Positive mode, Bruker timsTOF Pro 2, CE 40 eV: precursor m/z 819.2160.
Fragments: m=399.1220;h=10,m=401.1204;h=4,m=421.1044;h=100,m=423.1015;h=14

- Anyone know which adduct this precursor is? [2M+Na]+
- Uncharged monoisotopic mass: 398.1146
- From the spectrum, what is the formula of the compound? C20H19ClN4O3
